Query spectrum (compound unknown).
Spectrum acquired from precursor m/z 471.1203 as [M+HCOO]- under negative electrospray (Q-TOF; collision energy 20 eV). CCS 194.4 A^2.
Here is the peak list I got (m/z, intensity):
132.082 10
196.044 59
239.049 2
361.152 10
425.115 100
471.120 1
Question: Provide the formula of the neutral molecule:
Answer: C20H21F3N2O3S
Question: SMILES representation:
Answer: CC(Cc1ccccc1C(F)(F)F)NC(=O)N1CCS(=O)(=O)c2ccccc2C1
